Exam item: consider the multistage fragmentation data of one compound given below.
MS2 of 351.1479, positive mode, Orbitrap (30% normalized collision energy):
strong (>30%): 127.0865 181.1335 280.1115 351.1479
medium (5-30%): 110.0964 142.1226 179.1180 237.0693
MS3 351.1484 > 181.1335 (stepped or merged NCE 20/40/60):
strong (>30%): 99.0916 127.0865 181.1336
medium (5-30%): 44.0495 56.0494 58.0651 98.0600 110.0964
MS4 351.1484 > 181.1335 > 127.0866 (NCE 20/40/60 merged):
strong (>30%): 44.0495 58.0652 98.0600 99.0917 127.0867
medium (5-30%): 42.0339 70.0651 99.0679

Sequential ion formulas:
C16H23N4O3S+ -(C6H6N2O2S)-> C10H17N2O+ -(C4H6)-> C6H11N2O+
Adduct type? [M+H]+. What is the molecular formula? C16H22N4O3S. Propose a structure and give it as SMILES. CN1CCC(N2CCC(NC(=O)c3ccc(C(N)=O)s3)CC2)C1=O.
